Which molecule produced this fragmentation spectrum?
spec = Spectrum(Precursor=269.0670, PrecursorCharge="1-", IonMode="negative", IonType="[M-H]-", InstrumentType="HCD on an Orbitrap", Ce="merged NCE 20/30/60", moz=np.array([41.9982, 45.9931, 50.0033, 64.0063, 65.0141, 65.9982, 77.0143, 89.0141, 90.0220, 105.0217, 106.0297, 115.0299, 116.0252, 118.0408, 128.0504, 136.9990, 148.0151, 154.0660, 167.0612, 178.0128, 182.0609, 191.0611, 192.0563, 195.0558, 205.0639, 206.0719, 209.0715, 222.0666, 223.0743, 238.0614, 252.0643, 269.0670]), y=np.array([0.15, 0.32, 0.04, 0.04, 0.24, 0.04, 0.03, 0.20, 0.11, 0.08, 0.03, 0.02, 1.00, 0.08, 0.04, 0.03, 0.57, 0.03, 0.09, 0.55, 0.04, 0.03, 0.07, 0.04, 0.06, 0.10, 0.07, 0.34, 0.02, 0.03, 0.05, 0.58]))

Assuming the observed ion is [M-H]-, M is 269.0670 + 1.0073 = 270.0743 Da.
5 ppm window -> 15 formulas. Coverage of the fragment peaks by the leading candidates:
C8H11ClN8O -0.6 ppm, 60%
C11H12F2N4S -3.0 ppm, 55%
C13H10N4O3 -3.8 ppm, 100%
m/z 222.0666 fits C13H8N3O- from C13H10N4O3 but has no sub-formula in C8H11ClN8O.
Note: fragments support C13H10N4O3 best. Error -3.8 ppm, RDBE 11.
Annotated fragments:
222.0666 C13H8N3O-, loss of HNO2
178.0128 C6H2N4O3-, loss of C7H7
148.0151 C6H2N3O2-, loss of C7H7NO
116.0252 C6H2N3-, loss of C7H7NO3
45.9931 NO2-, loss of C13H9N3O
Candidate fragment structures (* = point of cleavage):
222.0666 *c1ccc(NCc2ccccc2)c2nonc12
178.0128 *Nc1ccc([N+](=O)[O-])c2nonc12
148.0151 *c1ccc([N+](*)=O)c2nonc12
Pretty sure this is O=[N+]([O-])c1ccc(NCc2ccccc2)c2nonc12 - formula checks out as C13H10N4O3.
